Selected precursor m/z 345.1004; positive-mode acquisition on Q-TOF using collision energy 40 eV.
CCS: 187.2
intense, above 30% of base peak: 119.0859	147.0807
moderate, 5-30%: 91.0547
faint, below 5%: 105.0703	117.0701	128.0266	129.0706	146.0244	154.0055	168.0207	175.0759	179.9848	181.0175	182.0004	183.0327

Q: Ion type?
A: [M+H]+
Q: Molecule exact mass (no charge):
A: 344.0928
Q: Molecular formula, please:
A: C18H17ClN2O3
Q: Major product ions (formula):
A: 147.0807 C10H11O+, 119.0859 C9H11+, 91.0547 C7H7+
Q: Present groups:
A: amide, benzene ring, aryl chloride
Q: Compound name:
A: N-(5-carbamoyl-2-chlorophenyl)-5,6-dimethyl-2,3-dihydro-1-benzofuran-3-carboxamide
Q: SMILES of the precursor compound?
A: Cc1cc2c(cc1C)C(C(=O)Nc1cc(C(N)=O)ccc1Cl)CO2
